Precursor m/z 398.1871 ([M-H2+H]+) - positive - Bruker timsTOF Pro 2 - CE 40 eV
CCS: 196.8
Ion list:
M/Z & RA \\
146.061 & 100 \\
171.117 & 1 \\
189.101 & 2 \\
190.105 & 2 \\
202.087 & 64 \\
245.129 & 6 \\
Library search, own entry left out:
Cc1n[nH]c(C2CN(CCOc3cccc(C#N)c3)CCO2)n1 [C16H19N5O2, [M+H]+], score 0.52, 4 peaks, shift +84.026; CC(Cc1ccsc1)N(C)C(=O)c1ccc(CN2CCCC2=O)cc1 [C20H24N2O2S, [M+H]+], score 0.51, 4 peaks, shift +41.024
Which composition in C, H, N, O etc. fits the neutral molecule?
C25H25N3O2
Precursor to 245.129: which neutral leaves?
C11H7N
What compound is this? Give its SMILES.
C(C)C(=O)N1CCc2cc(C(=O)N3CCn4cccc4C3c3ccccc3)ccc21
Identify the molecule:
1-(5-{1-phenyl-1H,2H,3H,4H-pyrrolo[1,2-a]pyrazine-2-carbonyl}-2,3-dihydro-1H-indol-1-yl)propan-1-one
